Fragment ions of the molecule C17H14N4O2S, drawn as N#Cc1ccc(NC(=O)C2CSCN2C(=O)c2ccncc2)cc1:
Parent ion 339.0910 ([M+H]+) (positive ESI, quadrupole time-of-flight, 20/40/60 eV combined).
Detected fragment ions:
m/z	Height
79.0424	16
80.0503	12
93.0578	2
106.0292	2
107.0369	5
112.0222	3
119.0609	4
121.0764	3
124.0397	2
140.0172	5
147.0561	13
163.0331	3
175.0511	5
233.0827	4
261.0782	2
293.1039	3
339.0915	100
CCS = 188.3
